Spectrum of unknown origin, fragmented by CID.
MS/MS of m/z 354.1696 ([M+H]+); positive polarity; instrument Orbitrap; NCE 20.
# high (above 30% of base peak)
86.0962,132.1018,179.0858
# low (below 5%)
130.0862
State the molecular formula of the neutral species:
C21H23NO4
Putative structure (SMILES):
CC(C)C(C(=O)O)N(C)C(=O)OCC1c2ccccc2-c2ccccc21
Name:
Fmoc-N-Me-Val-OH
